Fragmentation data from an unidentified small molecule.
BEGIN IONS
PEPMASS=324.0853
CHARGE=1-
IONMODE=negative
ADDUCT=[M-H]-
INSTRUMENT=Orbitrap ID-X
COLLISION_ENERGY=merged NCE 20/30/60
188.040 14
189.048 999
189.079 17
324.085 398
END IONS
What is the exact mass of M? 325.0919. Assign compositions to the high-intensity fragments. 189.048 C10H9N2S-. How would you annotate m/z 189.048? C10H9N2S-. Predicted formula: C14H19N3O2S2. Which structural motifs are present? sulfonamide, thiophene, pyrazole. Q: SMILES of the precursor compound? CCS(=O)(=O)NCCn1nc(-c2ccsc2)cc1C1CC1.
